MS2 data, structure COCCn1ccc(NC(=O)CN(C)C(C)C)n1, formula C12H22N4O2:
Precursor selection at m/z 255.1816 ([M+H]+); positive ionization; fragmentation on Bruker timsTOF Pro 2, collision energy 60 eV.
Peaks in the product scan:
{67.0301, 7} <C3H3N2+>|{67.0426, 3}|{68.0501, 5} <C4H6N+>|{69.0451, 14} <C3H5N2+>|{80.0512, 5} <C5H6N+>|{81.0451, 13} <C4H5N2+>|{82.0650, 5} <C5H8N+>|{83.0479, 4} <C5H7O+>|{83.0608, 29} <C4H7N2+>|{84.0560, 32} <C3H6N3+>|{86.0970, 100} <C5H12N+>|{93.0454, 25} <C5H5N2+>|{94.0423, 3}|{96.0566, 13} <C4H6N3+>|{108.0552, 3} <C5H6N3+>|{110.0718, 87} <C5H8N3+>|{122.0711, 4} <C6H8N3+>|{136.0520, 3} <C6H6N3O+>|{142.0978, 10} <C6H12N3O+>|{152.0819, 6} <C7H10N3O+>
